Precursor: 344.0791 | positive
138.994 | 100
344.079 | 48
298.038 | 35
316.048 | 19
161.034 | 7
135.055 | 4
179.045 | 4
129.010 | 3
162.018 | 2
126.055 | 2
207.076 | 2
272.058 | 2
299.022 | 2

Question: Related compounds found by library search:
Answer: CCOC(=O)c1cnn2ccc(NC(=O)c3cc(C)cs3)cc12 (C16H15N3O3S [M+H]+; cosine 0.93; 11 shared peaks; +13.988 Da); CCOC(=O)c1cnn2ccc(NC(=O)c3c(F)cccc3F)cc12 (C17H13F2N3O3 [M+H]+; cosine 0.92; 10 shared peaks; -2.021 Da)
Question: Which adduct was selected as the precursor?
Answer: [M+H]+
Question: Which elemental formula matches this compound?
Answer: C17H14ClN3O3
Question: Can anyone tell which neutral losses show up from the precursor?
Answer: C2H4 (ethylene) to 316.048; C2H6O (ethanol) to 298.038
Question: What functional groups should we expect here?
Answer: ester, amide, benzene ring, pyridine, pyrazole, aryl chloride
Question: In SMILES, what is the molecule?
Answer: C(=O)(Nc1ccn2ncc(C(=O)OCC)c2c1)c1ccccc1Cl
Question: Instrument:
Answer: Orbitrap ID-X
Question: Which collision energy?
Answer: NCE 20/30/45/60 merged
